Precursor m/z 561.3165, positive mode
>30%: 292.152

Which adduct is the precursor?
[2M+Na]+
Exact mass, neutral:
269.1627
Based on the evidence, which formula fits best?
C14H23NO4
Can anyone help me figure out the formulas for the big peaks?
292.152 C14H23NNaO4+
Connectivity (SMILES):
COCC1(C(=O)O)CCN(C(=O)C2(C)CCCC2)C1
MS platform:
Bruker timsTOF Pro 2
Which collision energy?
40 eV
CCS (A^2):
230.1
